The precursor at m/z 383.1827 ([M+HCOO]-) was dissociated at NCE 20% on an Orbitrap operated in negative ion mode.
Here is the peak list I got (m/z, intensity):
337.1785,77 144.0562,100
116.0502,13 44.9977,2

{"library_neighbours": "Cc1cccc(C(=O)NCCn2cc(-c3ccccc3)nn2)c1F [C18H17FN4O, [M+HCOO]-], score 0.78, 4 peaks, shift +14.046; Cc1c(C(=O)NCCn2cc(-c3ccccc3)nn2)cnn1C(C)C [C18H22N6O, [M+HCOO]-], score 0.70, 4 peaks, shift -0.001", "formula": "C18H22N6O", "fragments": "337.1785 C18H21N6O-, 144.0562 C8H6N3-", "groups": "amide, benzene ring, pyrazole", "smiles": "CC(C)c1cc(C(=O)NCCn2cc(-c3ccccc3)nn2)n(C)n1"}
